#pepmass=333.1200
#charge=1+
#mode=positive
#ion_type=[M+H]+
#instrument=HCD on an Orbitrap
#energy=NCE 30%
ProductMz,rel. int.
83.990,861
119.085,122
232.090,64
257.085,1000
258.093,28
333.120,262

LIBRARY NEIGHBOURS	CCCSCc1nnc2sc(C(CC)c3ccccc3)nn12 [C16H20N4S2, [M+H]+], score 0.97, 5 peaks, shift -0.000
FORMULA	C16H20N4S2
FRAGMENTS	257.085 C13H13N4S+, 119.085 C9H11+
SMILES	CCCSCc1nnc2sc(Cc3ccc(C)c(C)c3)nn12
